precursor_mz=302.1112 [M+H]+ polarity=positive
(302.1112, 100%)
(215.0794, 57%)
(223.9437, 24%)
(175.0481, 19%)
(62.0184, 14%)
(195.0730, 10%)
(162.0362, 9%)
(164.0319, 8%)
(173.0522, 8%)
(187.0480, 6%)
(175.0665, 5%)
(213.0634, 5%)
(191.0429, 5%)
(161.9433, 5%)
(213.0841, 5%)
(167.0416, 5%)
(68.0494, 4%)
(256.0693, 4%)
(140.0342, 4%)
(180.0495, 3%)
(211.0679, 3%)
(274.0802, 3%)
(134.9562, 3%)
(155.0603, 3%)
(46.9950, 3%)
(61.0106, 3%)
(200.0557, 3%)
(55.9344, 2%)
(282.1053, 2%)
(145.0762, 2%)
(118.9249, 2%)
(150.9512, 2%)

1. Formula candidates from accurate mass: C13H14F3N3O2 (+0.4 ppm), C9H20ClN3O6 (-0.5 ppm), C11H25ClNO2PS (+2.4 ppm); 21 CHNOPSFCl formulas within 5 ppm
2. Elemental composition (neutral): C13H14F3N3O2
3. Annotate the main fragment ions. 215.0794 C10H10F3N2+, 195.0730 C10H9F2N2+, 175.0481 C7H6F3N2+
4. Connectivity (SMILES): O=C1OCCN1C1CCN(c2cccc(C(F)(F)F)n2)C1
5. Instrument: Orbitrap ID-X
6. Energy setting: NCE 20/45/60 merged
